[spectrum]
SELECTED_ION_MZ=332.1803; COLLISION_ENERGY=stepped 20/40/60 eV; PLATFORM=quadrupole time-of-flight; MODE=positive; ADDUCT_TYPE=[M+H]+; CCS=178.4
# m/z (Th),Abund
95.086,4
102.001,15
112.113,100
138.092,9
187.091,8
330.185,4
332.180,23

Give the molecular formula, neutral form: C18H25N3OS
Major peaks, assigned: 112.113 C7H14N+; 95.086 C7H11+
Best-matching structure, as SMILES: c1ccc(C(C)Cc2nnc(SCCN3CCC(C)C3)o2)cc1
